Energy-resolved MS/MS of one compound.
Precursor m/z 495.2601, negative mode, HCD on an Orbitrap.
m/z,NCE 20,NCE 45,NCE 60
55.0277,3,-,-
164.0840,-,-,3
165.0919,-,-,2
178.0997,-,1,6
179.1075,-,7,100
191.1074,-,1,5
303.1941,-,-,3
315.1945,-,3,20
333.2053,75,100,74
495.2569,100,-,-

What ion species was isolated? [M-H]-. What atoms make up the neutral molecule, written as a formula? C26H40O9. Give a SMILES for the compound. CC(C)c1cc2c(c(O)c1OC1OC(CO)C(O)C(O)C1O)CC1(O)CCC(O)C(C)(C)C1CC2.
